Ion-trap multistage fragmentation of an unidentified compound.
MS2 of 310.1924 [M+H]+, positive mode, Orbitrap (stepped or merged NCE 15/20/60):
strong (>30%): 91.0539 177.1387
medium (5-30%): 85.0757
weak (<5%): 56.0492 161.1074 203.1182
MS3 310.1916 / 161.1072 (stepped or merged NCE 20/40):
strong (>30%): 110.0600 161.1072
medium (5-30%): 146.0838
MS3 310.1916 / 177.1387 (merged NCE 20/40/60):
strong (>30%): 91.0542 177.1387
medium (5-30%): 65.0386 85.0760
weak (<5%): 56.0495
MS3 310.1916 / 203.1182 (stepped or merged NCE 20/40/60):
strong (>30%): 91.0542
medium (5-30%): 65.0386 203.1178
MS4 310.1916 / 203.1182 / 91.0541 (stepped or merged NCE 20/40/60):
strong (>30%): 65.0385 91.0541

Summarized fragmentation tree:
C19H24N3O+, minus C9H11NO gives C10H13N2+
C19H24N3O+, minus C8H7NO gives C11H17N2+
C19H24N3O+, minus C7H9N gives C12H15N2O+, minus C5H8N2O gives C7H7+
Which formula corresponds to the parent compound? C19H23N3O. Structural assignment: Cc1cccc(NC(=O)N2CCN(Cc3ccccc3)CC2)c1. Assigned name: 4-benzyl-N-(3-methylphenyl)-1-piperazinecarboxamide.
